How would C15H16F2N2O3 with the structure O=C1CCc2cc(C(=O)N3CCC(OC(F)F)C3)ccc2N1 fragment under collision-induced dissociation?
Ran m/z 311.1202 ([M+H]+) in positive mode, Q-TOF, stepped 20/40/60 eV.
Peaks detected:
**LARGE, over 30%** 174.0558
**MEDIUM, 5 to 30%** 91.0550 [C4H8FO+] / 117.0578 [C8H7N+] / 118.0659 [C5H9FNO+] / 146.0610 [C6H9FNO2+] / 243.1140 / 311.1207 [C15H17F2N2O3+]
**SMALL, up to 5%** 104.0501 [C4H7FNO+]
